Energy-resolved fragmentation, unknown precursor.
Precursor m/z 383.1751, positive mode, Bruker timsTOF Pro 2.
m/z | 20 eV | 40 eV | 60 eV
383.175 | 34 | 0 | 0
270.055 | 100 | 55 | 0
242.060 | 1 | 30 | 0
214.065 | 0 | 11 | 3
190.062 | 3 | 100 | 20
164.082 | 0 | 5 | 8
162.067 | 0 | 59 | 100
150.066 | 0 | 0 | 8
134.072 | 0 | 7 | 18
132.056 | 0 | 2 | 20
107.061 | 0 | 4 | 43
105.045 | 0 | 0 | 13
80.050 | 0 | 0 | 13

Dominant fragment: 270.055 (C10H12N3O4S+) at low energy, 162.067 (C8H8N3O+) at high energy.
Ionized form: [M+H]+. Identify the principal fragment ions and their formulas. 270.055 C10H12N3O4S+; 190.062 C9H8N3O2+; 162.067 C8H8N3O+; 134.072 C7H8N3+; 132.056 C7H6N3+; 107.061 C6H7N2+; 105.045 C6H5N2+; 80.050 C5H6N+. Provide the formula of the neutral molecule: C17H26N4O4S. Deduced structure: CC1CCC(NC(=O)Cn2cnc3c(c2=O)CCN(S(C)(=O)=O)C3)CC1. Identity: 2-{7-methanesulfonyl-4-oxo-3H,4H,5H,6H,7H,8H-pyrido[3,4-d]pyrimidin-3-yl}-N-(4-methylcyclohexyl)acetamide.
